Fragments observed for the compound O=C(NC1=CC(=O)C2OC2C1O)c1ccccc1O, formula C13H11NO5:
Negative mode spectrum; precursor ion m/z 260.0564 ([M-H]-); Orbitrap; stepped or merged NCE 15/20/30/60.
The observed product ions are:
mz,intensity
41.9981,284
93.0341,978
94.0294,275
95.0134,175
118.0294,296
122.0243,678
123.0083,597
136.0400,999
137.0240,811
140.0349,822
242.0451,388
260.0555,398
